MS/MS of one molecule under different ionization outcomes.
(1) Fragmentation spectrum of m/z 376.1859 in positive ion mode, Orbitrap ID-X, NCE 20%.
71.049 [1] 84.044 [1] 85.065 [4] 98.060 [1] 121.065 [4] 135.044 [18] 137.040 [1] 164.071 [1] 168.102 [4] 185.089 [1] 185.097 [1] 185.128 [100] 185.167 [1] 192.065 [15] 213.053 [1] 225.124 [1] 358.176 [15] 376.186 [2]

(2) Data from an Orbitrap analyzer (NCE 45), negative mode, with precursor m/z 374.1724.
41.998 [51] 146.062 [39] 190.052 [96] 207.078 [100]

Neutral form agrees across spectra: 375.1786 from 376.1859 as [M+H]+; 375.1797 from 374.1724 as [M-H]-.
1. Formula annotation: C19H25N3O5
2. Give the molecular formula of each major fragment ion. from the [M+H]+ precursor, 358.176 C19H24N3O4+; 192.065 C10H10NO3+; 185.128 C9H17N2O2+; 135.044 C8H7O2+; 121.065 C8H9O+
3. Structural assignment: COc1cccc(C(=O)NCC(=O)NC2CCC(=O)NC2C2CCCO2)c1
